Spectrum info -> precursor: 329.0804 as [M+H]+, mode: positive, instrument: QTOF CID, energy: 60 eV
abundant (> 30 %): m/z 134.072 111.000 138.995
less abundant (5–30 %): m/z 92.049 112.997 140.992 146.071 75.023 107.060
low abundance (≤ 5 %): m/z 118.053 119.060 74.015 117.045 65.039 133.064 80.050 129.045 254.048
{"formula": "C16H13ClN4O2", "smiles": "O=C(CNC(=O)c1cccc(Cl)c1)Nc1nc2ccccc2[nH]1", "name": "N-(1H-1,3-benzodiazol-2-yl)-2-[(3-chlorophenyl)formamido]acetamide"}
